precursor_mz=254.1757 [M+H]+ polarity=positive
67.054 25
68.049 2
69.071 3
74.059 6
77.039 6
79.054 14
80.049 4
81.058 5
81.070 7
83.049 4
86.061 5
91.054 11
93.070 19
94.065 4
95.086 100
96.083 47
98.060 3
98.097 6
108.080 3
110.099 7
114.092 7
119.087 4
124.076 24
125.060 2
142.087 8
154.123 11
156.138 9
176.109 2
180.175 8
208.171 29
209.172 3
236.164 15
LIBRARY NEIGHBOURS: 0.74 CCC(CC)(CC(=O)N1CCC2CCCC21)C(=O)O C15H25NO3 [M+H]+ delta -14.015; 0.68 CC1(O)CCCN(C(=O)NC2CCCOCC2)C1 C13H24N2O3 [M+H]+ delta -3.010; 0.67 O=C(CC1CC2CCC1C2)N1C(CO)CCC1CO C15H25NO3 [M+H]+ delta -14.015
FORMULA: C14H23NO3
SMILES: C=CC(C)(O)C(=O)N1CCOC2(CCCCC2)C1
INSTRUMENT: Bruker timsTOF Pro 2
COLLISION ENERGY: 40 eV
CCS: 156.0
